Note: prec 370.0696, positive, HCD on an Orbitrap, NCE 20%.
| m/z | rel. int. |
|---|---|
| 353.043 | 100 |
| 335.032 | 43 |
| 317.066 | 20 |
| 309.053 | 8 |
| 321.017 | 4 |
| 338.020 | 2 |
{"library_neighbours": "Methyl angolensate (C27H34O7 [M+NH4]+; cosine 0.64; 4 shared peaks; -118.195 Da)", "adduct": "[M+NH4]+", "neutral_mass": "352.0350", "formula": "C16H13ClO7", "neutral_losses": "H3N (ammonia from the adduct) to 353.043", "rdbe": "10", "class": "Phenylpropanoids and polyketides > Isocoumarins and derivatives", "np_class": "Shikimates and Phenylpropanoids; Coumarins", "smiles": "COC1=C(Cl)C(C)(O)c2c(oc(=O)c3c(O)cc(OC)cc23)C1=O", "name": "(1R)-2-chloro-1,7-dihydroxy-3,9-dimethoxy-1-methylbenzo[c]chromene-4,6-dione", "reported_from": "Rhizopycnis vagum"}
